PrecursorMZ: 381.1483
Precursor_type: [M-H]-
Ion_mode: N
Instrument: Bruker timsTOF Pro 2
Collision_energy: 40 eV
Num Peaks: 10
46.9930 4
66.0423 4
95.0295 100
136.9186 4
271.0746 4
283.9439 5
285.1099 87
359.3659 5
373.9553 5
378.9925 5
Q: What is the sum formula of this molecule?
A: C19H19FN6O2
Q: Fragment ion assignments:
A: 285.1099 C13H13N6O2-, 95.0295 C6H4F-
Q: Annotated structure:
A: Cc1ccc(C(=O)NC(C)c2nnnn2C)cc1NC(=O)c1ccccc1F
